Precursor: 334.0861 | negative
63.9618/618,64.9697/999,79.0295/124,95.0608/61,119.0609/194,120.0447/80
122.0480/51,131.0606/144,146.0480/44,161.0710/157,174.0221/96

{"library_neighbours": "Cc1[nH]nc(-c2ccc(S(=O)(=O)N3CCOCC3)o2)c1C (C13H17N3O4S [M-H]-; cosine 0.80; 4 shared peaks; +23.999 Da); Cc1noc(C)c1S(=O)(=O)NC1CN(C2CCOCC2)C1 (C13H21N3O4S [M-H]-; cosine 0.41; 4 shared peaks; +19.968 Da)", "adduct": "[M-H]-", "formula": "C15H17N3O4S", "fragments": "161.0710 C9H9N2O-; 131.0606 C8H7N2-; 119.0609 C7H7N2-; 64.9697 HO2S-; 63.9618 O2S-", "name": "5-(3,4-DIMETHYL-1H-PYRAZOL-5-YL)-N-[(5-METHYLFURAN-2-YL)METHYL]FURAN-2-SULFONAMIDE", "smiles": "Cc1ccc(CNS(=O)(=O)c2ccc(-c3n[nH]c(C)c3C)o2)o1", "instrument": "Orbitrap ID-X", "collision_energy": "60% (normalized)"}
